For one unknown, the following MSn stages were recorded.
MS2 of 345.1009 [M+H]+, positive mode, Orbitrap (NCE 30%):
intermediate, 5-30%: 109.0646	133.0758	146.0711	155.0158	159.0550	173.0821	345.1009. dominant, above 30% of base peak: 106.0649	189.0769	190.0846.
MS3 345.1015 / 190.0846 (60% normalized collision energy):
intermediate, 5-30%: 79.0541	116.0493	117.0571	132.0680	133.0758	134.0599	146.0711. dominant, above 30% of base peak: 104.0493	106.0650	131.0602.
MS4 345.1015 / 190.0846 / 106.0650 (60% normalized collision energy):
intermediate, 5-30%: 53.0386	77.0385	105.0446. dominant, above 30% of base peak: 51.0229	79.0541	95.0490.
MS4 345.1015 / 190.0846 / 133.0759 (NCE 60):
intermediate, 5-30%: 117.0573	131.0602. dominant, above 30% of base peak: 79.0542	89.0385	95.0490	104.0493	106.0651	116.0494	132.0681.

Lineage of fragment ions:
C16H17N4O3S+, minus C7H7O2S gives C9H10N4O+, minus C2H2N3O gives C7H8N+
Formula: C16H16N4O3S
Smiles: Cc1ccc(S(=O)(=O)Nc2cccc(-n3cn[nH]c3=O)c2C)cc1
